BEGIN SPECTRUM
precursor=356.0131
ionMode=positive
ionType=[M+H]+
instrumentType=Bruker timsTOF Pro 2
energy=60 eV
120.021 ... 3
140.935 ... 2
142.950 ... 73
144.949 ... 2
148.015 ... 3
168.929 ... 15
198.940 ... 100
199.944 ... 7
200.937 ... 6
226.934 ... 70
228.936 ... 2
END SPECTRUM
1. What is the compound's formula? C14H14BrNO5
2. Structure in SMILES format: O=C(O)C1CCCN(C(=O)c2cc3c(cc2Br)OCO3)C1
3. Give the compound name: 1-(6-bromo-1,3-dioxaindane-5-carbonyl)piperidine-3-carboxylic acid
